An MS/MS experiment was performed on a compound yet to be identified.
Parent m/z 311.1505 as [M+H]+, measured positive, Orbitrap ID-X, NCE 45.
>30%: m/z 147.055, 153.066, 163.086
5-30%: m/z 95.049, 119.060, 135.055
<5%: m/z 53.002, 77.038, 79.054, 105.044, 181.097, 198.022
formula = C17H18N4O2
name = 4-(3-cyclopropyl-1-ethyl-1H-pyrazole-5-carbonyl)-1,2,3,4-tetrahydroquinoxalin-2-one
smiles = C1(c2cc(C(=O)N3CC(=O)Nc4ccccc43)n(CC)n2)CC1
